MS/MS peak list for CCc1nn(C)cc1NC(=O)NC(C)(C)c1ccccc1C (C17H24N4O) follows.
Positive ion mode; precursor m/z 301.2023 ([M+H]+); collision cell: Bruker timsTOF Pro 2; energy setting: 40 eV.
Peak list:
# DOMINANT [>30%]
152.0822 [C7H10N3O+]
# INTERMEDIATE [5-30%]
105.0703; 109.0766 [C6H9N2+]; 124.0510 [C5H6N3O+]
# MINOR [<5%]
95.0609 [C5H7N2+]; 124.0875 [C6H10N3+]; 133.1017 [C10H13+]; 135.0557 [C7H7N2O+]; 137.0589 [C6H7N3O+]
